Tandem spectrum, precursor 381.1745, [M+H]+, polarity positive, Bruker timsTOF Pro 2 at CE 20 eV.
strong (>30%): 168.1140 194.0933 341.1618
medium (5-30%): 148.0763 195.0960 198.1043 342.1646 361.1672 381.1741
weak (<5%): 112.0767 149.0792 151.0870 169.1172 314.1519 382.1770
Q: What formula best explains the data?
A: C18H22F2N4O3
Q: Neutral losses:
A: FH (hydrogen fluoride) to 361.1672
Q: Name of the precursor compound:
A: N-{2-[2-(difluoromethoxy)phenyl]ethyl}-4-(3-methyl-1,2,4-oxadiazol-5-yl)piperidine-1-carboxamide
Q: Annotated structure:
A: Cc1noc(C2CCN(C(=O)NCCc3ccccc3OC(F)F)CC2)n1
